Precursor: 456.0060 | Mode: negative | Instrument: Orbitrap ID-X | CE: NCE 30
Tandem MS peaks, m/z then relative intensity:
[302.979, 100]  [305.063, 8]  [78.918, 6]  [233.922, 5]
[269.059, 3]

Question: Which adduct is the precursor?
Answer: [M-H]-
Question: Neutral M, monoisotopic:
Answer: 457.0129
Question: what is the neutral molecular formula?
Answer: C17H20BrN3O3S2
Question: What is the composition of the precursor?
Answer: C17H19BrN3O3S2-
Question: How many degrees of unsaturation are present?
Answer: 9
Question: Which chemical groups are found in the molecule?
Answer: sulfonamide, urea, benzene ring, piperazine, thiophene, aryl bromide
Question: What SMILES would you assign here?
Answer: CC(NC(=O)N1CCN(S(=O)(=O)c2cccc(Br)c2)CC1)c1cccs1
